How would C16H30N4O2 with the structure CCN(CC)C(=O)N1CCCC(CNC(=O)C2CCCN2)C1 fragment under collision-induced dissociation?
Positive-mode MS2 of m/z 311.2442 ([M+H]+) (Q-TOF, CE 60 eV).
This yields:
68.0496: 3 = C4H6N+ | 70.0652: 100 = C4H8N+ |
72.0443: 21 = C3H6NO+ | 79.0542: 8 = C6H7+ |
81.0702: 10 = C6H9+ | 96.0810: 12 = C6H10N+ |
98.0963: 8 = C6H12N+ | 100.0758: 8 = C5H10NO+ |
124.0760: 2 = C7H10NO+ | 141.1025: 16 = C7H13N2O+
Collision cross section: 174.4
